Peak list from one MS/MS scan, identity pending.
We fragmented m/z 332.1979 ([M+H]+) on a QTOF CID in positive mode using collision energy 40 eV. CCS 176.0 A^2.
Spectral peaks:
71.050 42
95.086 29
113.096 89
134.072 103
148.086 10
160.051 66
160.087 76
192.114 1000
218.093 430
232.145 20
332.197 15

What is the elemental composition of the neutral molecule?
C18H25N3O3
Present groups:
amide; methoxy; benzene ring; imidazole
Compound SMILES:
CCC1OCCCC1C(=O)Nc1nc2ccccc2n1CCOC
Compound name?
2-ethyl-N-[1-(2-methoxyethyl)-1H-1,3-benzodiazol-2-yl]oxane-3-carboxamide
